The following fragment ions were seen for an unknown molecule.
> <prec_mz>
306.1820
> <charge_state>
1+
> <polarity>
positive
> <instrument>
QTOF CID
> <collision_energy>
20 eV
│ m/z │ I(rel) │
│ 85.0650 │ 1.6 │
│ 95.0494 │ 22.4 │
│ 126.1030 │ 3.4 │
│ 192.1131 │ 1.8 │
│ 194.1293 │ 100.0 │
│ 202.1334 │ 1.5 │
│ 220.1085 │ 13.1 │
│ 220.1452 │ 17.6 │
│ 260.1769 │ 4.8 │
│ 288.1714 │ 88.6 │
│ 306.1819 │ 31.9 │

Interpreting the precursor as [M+H]+ gives M = 306.1820 - 1.0073, i.e. 305.1747 Da.
10 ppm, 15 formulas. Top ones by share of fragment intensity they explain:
C16H23N3O3 +2.6 ppm, 100%
C14H28NO4P -2.9 ppm, 99%
C9H20FN9O2 +7.6 ppm, 100%
Parsimony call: C16H23N3O3 (+2.6 ppm, RDBE 7) beats C9H20FN9O2, which covers the fragments equally but needs more heteroatom kinds.
With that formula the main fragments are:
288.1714 C16H22N3O2+, loss of water (H2O)
220.1452 C12H18N3O+, loss of C4H6O2
220.1085 C11H14N3O2+, loss of C5H10O
194.1293 C10H16N3O+, loss of C6H8O2
95.0494 C6H7O+, loss of C10H17N3O2
Proposed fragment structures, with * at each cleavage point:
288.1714 *C1(C(=O)N2CCCC(c3noc(C4CC4)n3)C2)CCCC1
220.1085 *C(=O)N1CCCC(c2noc(C3CC3)n2)C1
194.1293 *N1CCCC(c2noc(C3CC3)n2)C1
95.0494 *C(=O)C1(*)CCCC1
Structure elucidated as OC1(C(=O)N2CCCC(c3noc(C4CC4)n3)C2)CCCC1; its formula is C16H23N3O3.
